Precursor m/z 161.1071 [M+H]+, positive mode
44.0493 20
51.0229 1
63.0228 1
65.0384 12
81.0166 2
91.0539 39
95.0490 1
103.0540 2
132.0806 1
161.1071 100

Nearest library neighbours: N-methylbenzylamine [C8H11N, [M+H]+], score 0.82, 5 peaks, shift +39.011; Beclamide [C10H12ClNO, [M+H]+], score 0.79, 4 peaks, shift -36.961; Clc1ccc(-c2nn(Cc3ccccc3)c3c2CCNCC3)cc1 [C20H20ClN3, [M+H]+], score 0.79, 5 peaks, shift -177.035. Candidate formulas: C10H12N2 (-1.4 ppm). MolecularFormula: C10H12N2. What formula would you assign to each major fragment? 91.0539 C7H7+, 44.0493 C2H6N+. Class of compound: Benzenoids / Benzene and substituted derivatives. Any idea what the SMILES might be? c1ccc(CC2=NCCN2)cc1. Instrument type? Orbitrap ID-X, MSn scans merged into one pseudo-MS2. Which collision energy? merged NCE 20/40/45/60.
